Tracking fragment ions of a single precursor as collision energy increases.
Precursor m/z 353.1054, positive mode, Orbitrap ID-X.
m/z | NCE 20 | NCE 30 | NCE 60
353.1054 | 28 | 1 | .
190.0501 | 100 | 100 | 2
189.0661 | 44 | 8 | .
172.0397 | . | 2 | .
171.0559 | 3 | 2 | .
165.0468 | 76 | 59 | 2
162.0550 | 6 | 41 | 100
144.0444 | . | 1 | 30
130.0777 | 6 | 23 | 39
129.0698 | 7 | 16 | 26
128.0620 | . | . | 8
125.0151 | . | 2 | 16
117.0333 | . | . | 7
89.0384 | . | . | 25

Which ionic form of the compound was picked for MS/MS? [M+H]+
Proposed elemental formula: C20H17ClN2O2
Tentative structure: O=C(NC1CC(c2cccc(Cl)c2)C1)c1cc2ccccc2c(=O)[nH]1
